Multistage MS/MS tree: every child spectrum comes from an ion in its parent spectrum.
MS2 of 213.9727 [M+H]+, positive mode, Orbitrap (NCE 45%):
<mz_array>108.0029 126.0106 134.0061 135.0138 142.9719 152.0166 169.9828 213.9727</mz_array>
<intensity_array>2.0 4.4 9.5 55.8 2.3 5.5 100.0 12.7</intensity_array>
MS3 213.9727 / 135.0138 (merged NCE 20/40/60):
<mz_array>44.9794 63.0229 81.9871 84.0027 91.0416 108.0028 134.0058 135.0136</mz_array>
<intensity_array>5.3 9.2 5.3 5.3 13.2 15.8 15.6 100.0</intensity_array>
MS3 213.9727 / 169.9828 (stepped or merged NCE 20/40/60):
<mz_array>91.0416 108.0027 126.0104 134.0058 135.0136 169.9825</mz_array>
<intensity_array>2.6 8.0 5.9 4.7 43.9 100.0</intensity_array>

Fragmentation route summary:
C8H5ClNO2S+, minus CClO2 gives C7H5NS+
C8H5ClNO2S+, minus CO2 gives C7H5ClNS+
Which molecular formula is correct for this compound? C8H4ClNO2S
Propose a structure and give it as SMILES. O=C(O)c1sc2ncccc2c1Cl
